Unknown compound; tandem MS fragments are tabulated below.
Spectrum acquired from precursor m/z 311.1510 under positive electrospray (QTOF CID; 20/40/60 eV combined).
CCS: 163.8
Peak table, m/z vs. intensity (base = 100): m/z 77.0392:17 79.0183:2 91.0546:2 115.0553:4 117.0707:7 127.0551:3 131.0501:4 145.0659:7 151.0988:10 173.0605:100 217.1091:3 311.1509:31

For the [M+H]+ case the neutral comes to 311.1510 - 1.0073 = 310.1437 Da.
31 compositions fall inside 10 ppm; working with C17H18N4O2 (+2.4 ppm; RDBE 11).
Interpreting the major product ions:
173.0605 C11H9O2+, loss of C6H10N4
151.0988 C7H11N4+, loss of C10H8O2
145.0659 C10H9O+, loss of C7H10N4O
117.0707 C9H9+, loss of C8H10N4O2
77.0392 C6H5+, loss of C11H14N4O2; phenyl
Answer: C17H18N4O2, c1ccc(Oc2ccc(CNC3CCc4ncnn4C3)o2)cc1
